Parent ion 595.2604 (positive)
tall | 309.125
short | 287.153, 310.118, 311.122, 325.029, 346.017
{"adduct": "[2M+Na]+", "neutral_mass": "286.1351", "formula": "C13H22N2O3S", "instrument": "Bruker timsTOF Pro 2", "collision_energy": "20/40/60 eV combined", "ccs": "235.1"}
